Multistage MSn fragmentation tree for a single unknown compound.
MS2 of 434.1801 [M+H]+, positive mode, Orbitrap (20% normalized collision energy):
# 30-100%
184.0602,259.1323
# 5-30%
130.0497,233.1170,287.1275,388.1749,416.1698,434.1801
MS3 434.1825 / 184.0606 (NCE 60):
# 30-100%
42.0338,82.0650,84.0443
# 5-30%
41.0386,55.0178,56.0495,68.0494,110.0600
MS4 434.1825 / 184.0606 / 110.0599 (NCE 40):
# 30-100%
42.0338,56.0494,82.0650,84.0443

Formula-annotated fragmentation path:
C22H28NO8+, minus C14H18O4 gives C8H10NO4+, minus C2H2O3 gives C6H8NO+
formula	C22H27NO8
class	Organic acids and derivatives / Carboxylic acids and derivatives
smiles	CCCCc1cc(=O)oc2c(C)c(OC(C)C(=O)NC(CCC(=O)O)C(=O)O)ccc12
name	EiM07-16994
